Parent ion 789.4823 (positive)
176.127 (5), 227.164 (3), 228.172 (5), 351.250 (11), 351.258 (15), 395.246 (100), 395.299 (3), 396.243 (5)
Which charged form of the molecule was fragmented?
[2M+H]+
Which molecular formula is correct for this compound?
C20H31FN4O3
Anyone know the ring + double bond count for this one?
7
Detected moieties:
carboxylic acid, amide, tertiary amine, pyrrolidine, imidazole
What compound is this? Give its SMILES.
CN(CC1CC(F)CN1Cc1nccn1C)C(=O)C1(C(=O)O)CCCCCC1
Instrument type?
Bruker timsTOF Pro 2
CE:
20/40/60 eV combined
Collision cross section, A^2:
277.5
